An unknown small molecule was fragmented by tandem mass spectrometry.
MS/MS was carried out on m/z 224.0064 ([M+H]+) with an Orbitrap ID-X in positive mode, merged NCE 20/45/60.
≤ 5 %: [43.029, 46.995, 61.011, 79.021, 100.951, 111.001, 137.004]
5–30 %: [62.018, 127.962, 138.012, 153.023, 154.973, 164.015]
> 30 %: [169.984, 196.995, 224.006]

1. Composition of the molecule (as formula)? C7H5N5S2
2. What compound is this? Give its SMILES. N#CSc1cc(SC#N)c(N)nc1N
